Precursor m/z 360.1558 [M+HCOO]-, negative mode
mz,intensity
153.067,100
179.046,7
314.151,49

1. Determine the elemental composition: C17H21N3O3
2. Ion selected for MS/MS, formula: C18H22N3O5-
3. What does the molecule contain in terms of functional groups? amide; urea; benzene ring; furan
4. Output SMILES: CCc1ccc(CNC(=O)NCC(=O)NCc2ccco2)cc1
5. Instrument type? Bruker timsTOF Pro 2
6. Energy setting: 20 eV
7. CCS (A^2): 188.9
